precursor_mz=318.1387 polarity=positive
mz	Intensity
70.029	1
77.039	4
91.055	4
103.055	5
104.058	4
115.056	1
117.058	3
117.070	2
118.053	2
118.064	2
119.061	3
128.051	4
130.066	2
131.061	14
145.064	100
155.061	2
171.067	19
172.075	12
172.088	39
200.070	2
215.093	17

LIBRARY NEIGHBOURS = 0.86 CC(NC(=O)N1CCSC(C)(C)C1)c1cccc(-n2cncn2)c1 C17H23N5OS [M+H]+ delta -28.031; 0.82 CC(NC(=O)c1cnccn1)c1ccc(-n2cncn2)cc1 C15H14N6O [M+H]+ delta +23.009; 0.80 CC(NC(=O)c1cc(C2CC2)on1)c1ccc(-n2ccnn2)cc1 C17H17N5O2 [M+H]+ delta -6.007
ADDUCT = [M+H]+
CANDIDATE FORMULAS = C15H19N5OS (+1.2 ppm), C11H24FNO6S (+1.9 ppm), C13H21FN3O3P (+3.0 ppm), C14H24ClN3OS (-4.5 ppm), C11H25ClFN3O2S (-8.1 ppm); 40 CHNOPSFCl formulas within 10 ppm
FORMULA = C15H19N5OS
SMILES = CC(NC(=O)N1CCSCC1)c1ccc(-n2cncn2)cc1
INSTRUMENT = Bruker timsTOF Pro 2
COLLISION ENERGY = 60 eV
CCS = 189.0
